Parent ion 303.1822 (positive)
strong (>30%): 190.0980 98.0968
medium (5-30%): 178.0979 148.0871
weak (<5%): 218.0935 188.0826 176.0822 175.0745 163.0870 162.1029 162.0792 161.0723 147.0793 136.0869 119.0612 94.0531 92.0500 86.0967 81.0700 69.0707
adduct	[M+H]+
formula	C16H22N4O2
fragments	190.0980 C10H12N3O+; 178.0979 C9H12N3O+; 148.0871 C8H10N3+; 98.0968 C6H12N+; 69.0707 C5H9+
rdbe	8
smiles	Cc1ccc(-c2n[nH]c(NC(=O)CN3CC(C)(C)C3)c2C)o1
instrument	Bruker timsTOF Pro 2
collision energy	40 eV
ccs	180.3
